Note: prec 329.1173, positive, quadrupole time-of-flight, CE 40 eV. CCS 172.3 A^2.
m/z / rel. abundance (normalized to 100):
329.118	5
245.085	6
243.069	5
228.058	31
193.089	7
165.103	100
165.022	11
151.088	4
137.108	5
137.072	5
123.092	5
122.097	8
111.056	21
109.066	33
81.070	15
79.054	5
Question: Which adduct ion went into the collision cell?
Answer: [M+H]+
Question: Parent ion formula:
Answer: C17H18ClN4O+
Question: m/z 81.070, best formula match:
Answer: C6H9+
Question: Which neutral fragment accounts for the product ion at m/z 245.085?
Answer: C3H4N2O
Question: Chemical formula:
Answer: C17H17ClN4O
Question: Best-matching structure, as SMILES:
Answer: Cc1nnc(C23CCCC2CN(c2cccc(Cl)c2C#N)C3)o1
